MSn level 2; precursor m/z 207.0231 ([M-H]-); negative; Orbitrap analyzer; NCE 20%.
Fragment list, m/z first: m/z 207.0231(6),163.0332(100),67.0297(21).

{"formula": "C9H8N2O2S", "class": "Thiophenes / Thiophene carboxylic acids and derivatives", "smiles": "c1c(Cn2cccn2)csc1C(=O)O"}
